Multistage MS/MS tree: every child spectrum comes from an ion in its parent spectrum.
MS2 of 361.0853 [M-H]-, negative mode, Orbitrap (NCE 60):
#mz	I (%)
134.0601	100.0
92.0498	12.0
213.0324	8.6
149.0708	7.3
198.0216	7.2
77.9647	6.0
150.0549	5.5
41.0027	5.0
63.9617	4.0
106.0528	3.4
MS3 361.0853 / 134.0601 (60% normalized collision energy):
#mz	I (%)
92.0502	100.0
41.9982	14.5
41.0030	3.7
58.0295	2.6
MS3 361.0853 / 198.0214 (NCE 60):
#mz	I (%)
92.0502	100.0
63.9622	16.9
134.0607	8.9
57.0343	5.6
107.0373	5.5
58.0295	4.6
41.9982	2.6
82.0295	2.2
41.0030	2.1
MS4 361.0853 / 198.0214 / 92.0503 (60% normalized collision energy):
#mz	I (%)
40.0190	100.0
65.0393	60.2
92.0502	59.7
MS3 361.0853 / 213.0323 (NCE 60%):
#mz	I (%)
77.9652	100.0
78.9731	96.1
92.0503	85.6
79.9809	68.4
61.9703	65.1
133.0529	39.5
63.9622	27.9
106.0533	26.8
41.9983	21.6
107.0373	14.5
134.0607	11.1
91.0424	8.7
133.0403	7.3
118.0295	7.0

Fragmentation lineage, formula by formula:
C17H17N2O5S-, minus C9H9NO4S gives C8H8NO-
C17H17N2O5S-, minus C9H8O2 gives C8H9N2O3S-
Formula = C17H18N2O5S
Smiles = CC(=O)Nc1ccc(S(=O)(=O)NC(Cc2ccccc2)C(=O)O)cc1
